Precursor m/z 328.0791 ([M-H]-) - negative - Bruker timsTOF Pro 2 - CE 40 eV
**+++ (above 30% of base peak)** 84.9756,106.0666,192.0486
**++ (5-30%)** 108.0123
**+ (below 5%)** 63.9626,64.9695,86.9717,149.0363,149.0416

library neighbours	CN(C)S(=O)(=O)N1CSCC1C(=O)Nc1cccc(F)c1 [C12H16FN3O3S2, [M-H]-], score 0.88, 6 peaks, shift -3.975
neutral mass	329.0868
candidate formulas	C13H19N3O3S2 (-1.2 ppm), C12H15N3O8 (+1.4 ppm), C8H14F3N7O2S (-5.5 ppm); 67 CHNOPSFCl formulas within 10 ppm
formula	C13H19N3O3S2
groups	amide; sulfonamide; thioether; benzene ring
smiles	Cc1cccc(NC(=O)C2CSCN2S(=O)(=O)N(C)C)c1
